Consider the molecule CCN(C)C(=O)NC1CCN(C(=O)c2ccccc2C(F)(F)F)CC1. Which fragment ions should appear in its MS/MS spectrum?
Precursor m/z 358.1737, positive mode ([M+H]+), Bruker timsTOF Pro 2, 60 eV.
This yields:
high, above 30% of base peak:
145.027 [C7H4F3+],173.021 [C8H4F3O+]
mid, 5-30%:
86.060 [C4H8NO+],130.030,182.041 [C9H6F2NO+]
low, below 5%:
95.030,155.031
CCS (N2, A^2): 173.8
